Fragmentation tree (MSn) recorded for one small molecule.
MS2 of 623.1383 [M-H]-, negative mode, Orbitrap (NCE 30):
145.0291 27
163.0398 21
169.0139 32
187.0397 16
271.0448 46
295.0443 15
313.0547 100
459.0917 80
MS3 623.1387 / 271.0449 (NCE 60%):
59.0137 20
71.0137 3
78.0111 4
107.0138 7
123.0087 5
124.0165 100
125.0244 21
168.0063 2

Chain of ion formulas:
C31H27O14-, minus C20H16O6 gives C11H11O8-
Question: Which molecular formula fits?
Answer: C31H28O14
Question: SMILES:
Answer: O=C(C=Cc1ccc(O)cc1)OCC1OC(OC(=O)c2cc(O)c(O)c(O)c2)C(OC(=O)C=Cc2ccc(O)cc2)C(O)C1O
